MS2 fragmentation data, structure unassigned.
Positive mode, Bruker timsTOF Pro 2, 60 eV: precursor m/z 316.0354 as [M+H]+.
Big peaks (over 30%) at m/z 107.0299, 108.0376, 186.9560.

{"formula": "C13H15BrFNO2", "name": "1-[(4-bromo-2-fluorophenyl)methyl]piperidine-3-carboxylic acid", "smiles": "O=C(O)C1CCCN(Cc2ccc(Br)cc2F)C1"}
